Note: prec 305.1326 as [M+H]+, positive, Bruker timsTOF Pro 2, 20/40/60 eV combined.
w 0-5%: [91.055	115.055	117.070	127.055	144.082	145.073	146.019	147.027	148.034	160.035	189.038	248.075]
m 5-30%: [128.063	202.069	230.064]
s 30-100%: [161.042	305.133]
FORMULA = C16H20N2O2S
NAME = N-(1-hydroxypropan-2-yl)-2-[2-methyl-4-(4-methylphenyl)-1,3-thiazol-5-yl]acetamide
SMILES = C(C(=O)NC(C)CO)c1sc(C)nc1-c1ccc(C)cc1
